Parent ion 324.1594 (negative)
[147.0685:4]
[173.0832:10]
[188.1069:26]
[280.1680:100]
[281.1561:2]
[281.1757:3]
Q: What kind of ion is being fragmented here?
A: [M-H]-
Q: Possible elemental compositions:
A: C18H25F2NS (-2.8 ppm), C14H28ClNO5 (+3.3 ppm), C20H23NO3 (-3.4 ppm), C18H22F3NO (+4.1 ppm), C21H21F2N (+7.6 ppm); 31 CHNOPSFCl formulas within 10 ppm
Q: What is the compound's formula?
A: C20H23NO3
Q: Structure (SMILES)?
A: CC(C)C(c1ccccc1)N(C)C(=O)c1cccc(CC(=O)O)c1
Q: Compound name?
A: 2-{3-[methyl(2-methyl-1-phenylpropyl)carbamoyl]phenyl}acetic acid
Q: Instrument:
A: Bruker timsTOF Pro 2
Q: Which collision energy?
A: stepped 20/40 eV
Q: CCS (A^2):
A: 179.2
